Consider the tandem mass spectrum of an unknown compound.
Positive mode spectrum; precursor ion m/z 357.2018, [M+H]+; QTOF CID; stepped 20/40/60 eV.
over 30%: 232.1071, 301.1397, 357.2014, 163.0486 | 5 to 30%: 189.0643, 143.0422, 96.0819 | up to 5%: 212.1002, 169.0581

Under [M+H]+, neutral M equals 357.2018 - 1.0073 = 356.1945 Da.
The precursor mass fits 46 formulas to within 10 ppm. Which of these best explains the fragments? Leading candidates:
C11H29FN8S2 +1.3 ppm, 77%
C11H29N6O5P +2.3 ppm, 98%
C16H23F3N6 +2.5 ppm, 98%
C10H25FN8O5 +3.7 ppm, 80%
Candidate C16H23F3N6 preferred (+2.5 ppm, RDBE 7); candidates such as C11H29N6O5P achieve the same coverage only with more heteroatom kinds.
The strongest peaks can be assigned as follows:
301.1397 C12H16F3N6+, loss of butene (C4H8)
232.1071 C10H13F3N3+, loss of C6H11N3
189.0643 C8H8F3N2+, loss of C8H16N4
163.0486 C6H6F3N2+, loss of C10H18N4
143.0422 C6H5F2N2+, loss of C10H19FN4
96.0819 C6H10N+, loss of C10H14F3N5
Annotated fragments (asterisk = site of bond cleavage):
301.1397 *n1ncnc1CN1CCCC(c2ncc(C(F)(F)F)[nH]2)C1
232.1071 *CN1CCCC(c2ncc(C(F)(F)F)[nH]2)C1
96.0819 *CN1CCCC(*)C1
The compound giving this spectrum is 1-[(1-tert-butyl-1H-1,2,4-triazol-5-yl)methyl]-3-[5-(trifluoromethyl)-1H-imidazol-2-yl]piperidine, C16H23F3N6, SMILES CC(C)(C)n1ncnc1CN1CCCC(c2ncc(C(F)(F)F)[nH]2)C1.
